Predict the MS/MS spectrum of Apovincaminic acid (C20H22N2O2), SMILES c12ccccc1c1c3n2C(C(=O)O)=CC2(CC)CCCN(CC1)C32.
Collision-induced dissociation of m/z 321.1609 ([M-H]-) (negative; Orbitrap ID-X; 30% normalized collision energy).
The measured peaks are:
high, 30-100%: 277.1698 / 309.1595 | mid, 5-30%: 123.0809 / 185.0714 / 291.1498
